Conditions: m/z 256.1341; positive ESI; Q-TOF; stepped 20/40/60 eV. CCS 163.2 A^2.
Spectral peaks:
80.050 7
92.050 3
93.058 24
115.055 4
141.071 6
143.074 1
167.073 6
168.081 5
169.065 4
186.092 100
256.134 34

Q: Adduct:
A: [M+H]+
Q: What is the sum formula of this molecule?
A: C16H17NO2
Q: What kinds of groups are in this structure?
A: amide; benzene ring
Q: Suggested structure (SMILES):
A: CCCC(=O)Nc1cccc(Oc2ccccc2)c1
Q: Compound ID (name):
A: N-(3-phenoxyphenyl)butanamide
